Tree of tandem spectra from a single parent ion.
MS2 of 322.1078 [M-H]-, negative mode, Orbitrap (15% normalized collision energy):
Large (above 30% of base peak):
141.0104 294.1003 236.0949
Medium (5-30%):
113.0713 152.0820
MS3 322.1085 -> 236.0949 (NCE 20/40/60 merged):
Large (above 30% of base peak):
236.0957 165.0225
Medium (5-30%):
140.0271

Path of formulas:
C14H17ClN5O2- -(CH7ClO2)-> C13H10N5-
MolecularFormula: C14H18ClN5O2
Structure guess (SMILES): CCCCn1nnc(NC(=O)COc2ccc(Cl)cc2C)n1
